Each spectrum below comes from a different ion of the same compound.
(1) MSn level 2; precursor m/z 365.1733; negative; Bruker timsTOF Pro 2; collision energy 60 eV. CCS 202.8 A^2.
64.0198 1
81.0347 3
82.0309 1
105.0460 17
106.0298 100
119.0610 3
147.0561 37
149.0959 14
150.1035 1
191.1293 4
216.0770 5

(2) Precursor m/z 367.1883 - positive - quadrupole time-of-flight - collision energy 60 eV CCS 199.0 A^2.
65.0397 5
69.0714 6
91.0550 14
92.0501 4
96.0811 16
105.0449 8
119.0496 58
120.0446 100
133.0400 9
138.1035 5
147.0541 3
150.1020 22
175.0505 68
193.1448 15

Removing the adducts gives 366.1806 from 365.1733 as [M-H]-, 366.1810 from 367.1883 as [M+H]+.
Top-ranked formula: C19H22N6O2
Give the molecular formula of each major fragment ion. from the [M+H]+ precursor, 193.1448 C10H17N4+; 175.0505 C9H7N2O2+; 150.1020 C8H12N3+; 133.0400 C7H5N2O+; 105.0449 C6H5N2+
Top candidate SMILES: Cc1ccc(-c2cc(C(=O)N3CCn4c(nnc4C4CCCC4)C3)[nH]n2)o1
Identify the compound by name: 5-{3-cyclopentyl-5H,6H,7H,8H-[1,2,4]triazolo[4,3-a]pyrazine-7-carbonyl}-3-(5-methylfuran-2-yl)-1H-pyrazole
